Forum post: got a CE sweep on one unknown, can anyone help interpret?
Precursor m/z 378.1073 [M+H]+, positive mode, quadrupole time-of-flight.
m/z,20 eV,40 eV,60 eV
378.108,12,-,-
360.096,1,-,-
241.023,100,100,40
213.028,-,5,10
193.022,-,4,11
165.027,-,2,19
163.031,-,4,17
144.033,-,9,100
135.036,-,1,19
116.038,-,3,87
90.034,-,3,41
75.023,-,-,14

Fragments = 241.023 C10H4F3N2O2+, 75.023 C6H3+
Formula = C18H14F3N3O3
Smiles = COc1ccc(C)cc1NC(=O)c1ccc(-c2noc(C(F)(F)F)n2)cc1
